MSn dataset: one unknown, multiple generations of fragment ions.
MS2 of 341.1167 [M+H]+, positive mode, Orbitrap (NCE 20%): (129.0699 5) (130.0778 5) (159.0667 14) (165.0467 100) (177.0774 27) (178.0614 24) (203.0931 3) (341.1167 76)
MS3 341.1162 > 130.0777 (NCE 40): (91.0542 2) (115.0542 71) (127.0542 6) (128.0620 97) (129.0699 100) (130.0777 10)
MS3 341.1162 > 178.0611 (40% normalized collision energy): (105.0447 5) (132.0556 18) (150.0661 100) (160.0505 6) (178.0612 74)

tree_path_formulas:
C18H18ClN4O+ -(C8H8ClN4O)-> C10H10+
Neutral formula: C18H17ClN4O
Annotated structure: C1(c2ccc(Cl)cc2)CC(NC(=O)c2ccnc3nc(C)[nH]c23)C1
